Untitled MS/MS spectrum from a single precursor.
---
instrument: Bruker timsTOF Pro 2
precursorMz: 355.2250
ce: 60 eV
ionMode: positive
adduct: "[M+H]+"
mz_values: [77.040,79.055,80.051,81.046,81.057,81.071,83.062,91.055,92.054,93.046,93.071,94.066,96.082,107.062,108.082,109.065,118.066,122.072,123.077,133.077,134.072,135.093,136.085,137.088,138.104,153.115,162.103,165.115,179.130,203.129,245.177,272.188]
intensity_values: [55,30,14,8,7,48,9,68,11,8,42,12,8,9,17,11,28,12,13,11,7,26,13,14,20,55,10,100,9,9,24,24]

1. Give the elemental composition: C19H26N6O
2. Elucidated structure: CCc1nnc(N2CC3CCCC3(c3nnc(C4CC4)o3)C2)nc1CC
